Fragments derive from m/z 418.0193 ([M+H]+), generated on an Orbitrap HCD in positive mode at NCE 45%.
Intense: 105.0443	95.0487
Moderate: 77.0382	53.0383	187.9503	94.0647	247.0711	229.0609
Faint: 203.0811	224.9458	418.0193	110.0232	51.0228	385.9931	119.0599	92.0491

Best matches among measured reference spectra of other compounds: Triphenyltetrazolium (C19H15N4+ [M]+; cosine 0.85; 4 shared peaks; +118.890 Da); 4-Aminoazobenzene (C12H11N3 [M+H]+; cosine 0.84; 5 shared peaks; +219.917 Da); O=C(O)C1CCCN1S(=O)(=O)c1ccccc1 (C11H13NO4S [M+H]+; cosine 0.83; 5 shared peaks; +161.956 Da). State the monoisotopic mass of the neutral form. 417.0124. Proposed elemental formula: C18H13BrFN3O3. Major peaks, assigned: 229.0609 C12H9N2O3+, 203.0811 C11H11N2O2+, 187.9503 C6H4BrFN+, 110.0232 C5H4NO2+, 77.0382 C6H5+. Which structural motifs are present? amide; methoxy; benzene ring; aryl fluoride; aryl bromide. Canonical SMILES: COc1cc(=O)n(-c2ccccc2)nc1C(=O)Nc1ccc(Br)cc1F.
